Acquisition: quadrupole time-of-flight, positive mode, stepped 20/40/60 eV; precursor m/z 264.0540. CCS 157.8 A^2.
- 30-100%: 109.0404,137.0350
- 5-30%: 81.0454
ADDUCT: [M+H]+
CANDIDATE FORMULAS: C12H10ClN3O2 (+2.2 ppm), C5H15ClFN5S2 (+9.8 ppm), C8H14N3O3PS (-10.0 ppm); 32 CHNOPSFCl formulas within 10 ppm
FORMULA: C12H10ClN3O2
SMILES: O=C(Cn1ncccc1=O)Nc1cccc(Cl)c1
